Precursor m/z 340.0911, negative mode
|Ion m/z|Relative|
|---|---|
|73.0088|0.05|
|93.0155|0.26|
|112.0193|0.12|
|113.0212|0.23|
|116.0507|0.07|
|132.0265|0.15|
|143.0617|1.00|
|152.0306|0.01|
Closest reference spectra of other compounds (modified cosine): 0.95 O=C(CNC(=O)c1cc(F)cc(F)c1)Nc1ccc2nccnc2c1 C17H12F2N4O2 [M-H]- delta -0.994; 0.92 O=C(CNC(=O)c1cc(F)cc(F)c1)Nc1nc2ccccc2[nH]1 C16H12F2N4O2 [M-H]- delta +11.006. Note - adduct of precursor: [M-H]-. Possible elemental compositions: C21H15N3S (-0.9 ppm), C18H13F2N3O2 (+2.3 ppm), C11H10F3N9O (+6.8 ppm), C9H20F4N3O2PS (+9.9 ppm); 80 CHNOPSFCl formulas within 10 ppm. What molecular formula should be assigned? C18H13F2N3O2. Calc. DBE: 13. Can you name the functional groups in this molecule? amide, benzene ring, pyridine, aryl fluoride. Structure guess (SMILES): O=C(CNC(=O)c1cc(F)cc(F)c1)Nc1ccc2ncccc2c1. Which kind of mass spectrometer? Bruker timsTOF Pro 2. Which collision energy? 60 eV. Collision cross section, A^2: 180.5.
